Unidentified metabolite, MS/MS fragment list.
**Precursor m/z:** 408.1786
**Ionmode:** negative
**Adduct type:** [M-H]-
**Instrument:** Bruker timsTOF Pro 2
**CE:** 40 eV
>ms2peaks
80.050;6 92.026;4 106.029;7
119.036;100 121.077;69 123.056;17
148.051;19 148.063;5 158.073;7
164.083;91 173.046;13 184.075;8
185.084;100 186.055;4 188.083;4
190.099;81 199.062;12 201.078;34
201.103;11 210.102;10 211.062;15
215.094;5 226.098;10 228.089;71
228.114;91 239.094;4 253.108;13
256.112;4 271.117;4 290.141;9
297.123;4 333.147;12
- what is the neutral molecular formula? C20H23N7O3
- Molecular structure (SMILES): C1CN(C(=O)c2[nH]nc3c2CCCC3)CCC1(OC)c1nc(-c2cnccn2)no1
- Which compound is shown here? 3-{4-methoxy-4-[3-(pyrazin-2-yl)-1,2,4-oxadiazol-5-yl]piperidine-1-carbonyl}-4,5,6,7-tetrahydro-2H-indazole
